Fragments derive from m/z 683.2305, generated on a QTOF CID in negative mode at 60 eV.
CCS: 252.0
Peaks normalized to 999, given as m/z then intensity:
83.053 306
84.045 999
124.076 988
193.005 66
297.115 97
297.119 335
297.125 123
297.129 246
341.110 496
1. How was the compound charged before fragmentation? [2M-H]-
2. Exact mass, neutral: 342.1191
3. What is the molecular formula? C16H17F3N2O3
4. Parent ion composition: C32H33F6N4O6-
5. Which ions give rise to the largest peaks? 124.076 C7H10NO-, 84.045 C4H6NO-
6. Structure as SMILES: O=C(O)C1(C(=O)NC2CCN(c3ccc(C(F)(F)F)cc3)C2)CC1
7. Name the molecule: 1-({1-[4-(trifluoromethyl)phenyl]pyrrolidin-3-yl}carbamoyl)cyclopropane-1-carboxylic acid
